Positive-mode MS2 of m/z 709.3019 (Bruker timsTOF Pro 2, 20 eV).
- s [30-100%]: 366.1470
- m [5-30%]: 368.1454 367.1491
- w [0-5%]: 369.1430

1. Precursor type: [2M+Na]+
2. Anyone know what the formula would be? C15H25N3O4S
